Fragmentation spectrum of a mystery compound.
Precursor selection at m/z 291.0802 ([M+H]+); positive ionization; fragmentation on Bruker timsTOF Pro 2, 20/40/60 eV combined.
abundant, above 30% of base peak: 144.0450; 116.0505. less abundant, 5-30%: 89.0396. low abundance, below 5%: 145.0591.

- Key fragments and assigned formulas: 144.0450 C9H6NO+; 116.0505 C8H6N+
- Empirical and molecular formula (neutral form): C14H14N2O3S
- In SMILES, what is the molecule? O=C(NC1(C(=O)O)CCSC1)c1ccc2cc[nH]c2c1
